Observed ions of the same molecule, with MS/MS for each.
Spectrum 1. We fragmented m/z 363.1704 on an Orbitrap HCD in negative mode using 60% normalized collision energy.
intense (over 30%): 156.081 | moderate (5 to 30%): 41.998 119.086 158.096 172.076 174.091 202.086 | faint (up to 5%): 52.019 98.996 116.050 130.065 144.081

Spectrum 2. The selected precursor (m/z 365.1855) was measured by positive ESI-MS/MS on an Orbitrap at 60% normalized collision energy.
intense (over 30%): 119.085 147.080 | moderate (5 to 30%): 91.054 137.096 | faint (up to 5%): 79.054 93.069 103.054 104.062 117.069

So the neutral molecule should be 364.1777 from 363.1704 as [M-H]-, 364.1782 from 365.1855 as [M+H]+.
Write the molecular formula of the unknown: C22H24N2O3. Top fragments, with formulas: from the [M+H]+ precursor, 147.080 C10H11O+; 119.085 C9H11+; 117.069 C9H9+. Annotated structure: COC(=O)C(Cc1c[nH]c2ccccc12)NC(=O)c1c(C)cc(C)cc1C.
